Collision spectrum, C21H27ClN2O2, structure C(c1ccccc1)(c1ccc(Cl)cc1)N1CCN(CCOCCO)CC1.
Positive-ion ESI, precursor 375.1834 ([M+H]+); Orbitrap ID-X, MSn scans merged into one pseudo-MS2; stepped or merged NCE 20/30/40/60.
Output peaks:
strong (>30%): 165.0699 [C13H9+] 166.0777 [C13H10+] 201.0466 [C13H10Cl+]
medium (5-30%): 115.0542 [C9H7+] 139.0542 163.0543 [C13H7+] 164.0621 [C13H8+]
weak (<5%): 183.0806
